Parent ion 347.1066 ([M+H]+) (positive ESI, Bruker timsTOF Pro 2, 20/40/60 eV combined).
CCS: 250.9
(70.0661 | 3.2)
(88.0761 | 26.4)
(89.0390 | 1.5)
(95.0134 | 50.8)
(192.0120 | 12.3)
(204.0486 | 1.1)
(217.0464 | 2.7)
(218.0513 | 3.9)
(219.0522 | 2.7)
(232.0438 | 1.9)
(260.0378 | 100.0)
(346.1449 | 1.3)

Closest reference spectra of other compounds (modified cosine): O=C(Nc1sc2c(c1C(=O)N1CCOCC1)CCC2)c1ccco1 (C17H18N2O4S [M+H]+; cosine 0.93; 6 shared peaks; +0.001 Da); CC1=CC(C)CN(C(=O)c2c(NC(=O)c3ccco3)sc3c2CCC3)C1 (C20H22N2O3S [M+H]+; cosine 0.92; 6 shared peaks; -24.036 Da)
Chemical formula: C17H18N2O4S
MS2 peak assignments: 260.0378 C13H10NO3S+, 218.0513 C11H10N2OS+, 192.0120 C9H6NO2S+, 95.0134 C5H3O2+, 88.0761 C4H10NO+
Write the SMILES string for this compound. O=C(Nc1sc2c(c1C(=O)N1CCC(O)C1)CCC2)c1ccco1
Molecule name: N-{3-[(3R)-3-hydroxypyrrolidine-1-carbonyl]-4H,5H,6H-cyclopenta[b]thiophen-2-yl}furan-2-carboxamide
